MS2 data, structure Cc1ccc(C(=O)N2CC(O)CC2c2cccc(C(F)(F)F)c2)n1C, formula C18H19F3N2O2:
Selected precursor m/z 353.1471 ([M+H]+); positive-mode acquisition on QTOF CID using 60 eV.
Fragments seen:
67.0544 7 | 77.0389 6 (C6H5+) | 93.0573 3 (C6H7N+) | 94.0654 22 (C6H8N+) | 96.0810 4 (C6H10N+) | 108.0805 3 | 122.0604 100 (C7H8NO+) | 128.0618 5 (C10H8+) | 133.0450 17 (C9H6F+) | 153.0512 15 (C9H7F2+) | 177.0512 16 (C11H7F2+)
CCS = 176.7
